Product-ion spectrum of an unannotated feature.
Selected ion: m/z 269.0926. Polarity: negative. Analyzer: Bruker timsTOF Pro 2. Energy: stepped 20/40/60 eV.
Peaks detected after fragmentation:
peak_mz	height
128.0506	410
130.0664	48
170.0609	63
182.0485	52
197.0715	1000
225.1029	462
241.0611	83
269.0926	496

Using [M-H]-, the arithmetic 269.0926 + 1.0073 gives 270.0999 Da for M.
Candidates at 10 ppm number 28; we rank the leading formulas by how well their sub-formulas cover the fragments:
C15H14N2O3 -2.1 ppm, 98%
C9H15N6O2P +1.7 ppm, 74%
C8H11FN8O2 +3.6 ppm, 50%
Formula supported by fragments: C15H14N2O3, -2.1 ppm, RDBE 10.
Working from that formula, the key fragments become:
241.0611 C13H9N2O3-, loss of ethylene (C2H4)
225.1029 C14H13N2O-, loss of carbon dioxide (CO2)
197.0715 C12H9N2O-, loss of C3H4O2
182.0485 C11H6N2O-, loss of C4H7O2
130.0664 C9H8N-, loss of C6H5NO3
128.0506 C9H6N-, loss of C6H7NO3
Answer: C15H14N2O3, C1CCC1(NC(=O)c1ccc2ncccc2c1)C(=O)O
